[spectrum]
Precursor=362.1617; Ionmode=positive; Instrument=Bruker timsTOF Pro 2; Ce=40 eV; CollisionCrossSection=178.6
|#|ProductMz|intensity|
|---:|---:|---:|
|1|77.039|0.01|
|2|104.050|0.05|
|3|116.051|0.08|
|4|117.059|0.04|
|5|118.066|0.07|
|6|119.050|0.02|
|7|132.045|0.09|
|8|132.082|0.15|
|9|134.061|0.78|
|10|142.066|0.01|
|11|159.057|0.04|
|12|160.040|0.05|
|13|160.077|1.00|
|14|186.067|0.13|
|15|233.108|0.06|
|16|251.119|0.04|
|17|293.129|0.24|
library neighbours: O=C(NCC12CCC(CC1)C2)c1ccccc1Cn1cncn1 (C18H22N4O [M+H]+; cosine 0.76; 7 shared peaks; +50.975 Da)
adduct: [M+H]+
formula: C20H19N5O2
fragments: 293.129 C18H17N2O2+, 160.077 C10H10NO+, 134.061 C8H8NO+
smiles: C1C(NC(=O)c2ccccc2Cn2cncn2)CC(=O)N1c1ccccc1
